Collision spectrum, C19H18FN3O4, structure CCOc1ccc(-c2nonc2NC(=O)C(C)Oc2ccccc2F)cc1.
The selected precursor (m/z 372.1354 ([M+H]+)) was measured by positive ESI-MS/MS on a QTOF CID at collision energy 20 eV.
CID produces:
# mass/charge	intensity
136.040	32
139.056	347
147.068	193
161.097	160
164.071	176
189.067	26
204.077	31
206.093	79
215.082	66
230.105	32
231.113	999
232.109	473
260.103	59
342.138	69
372.135	147
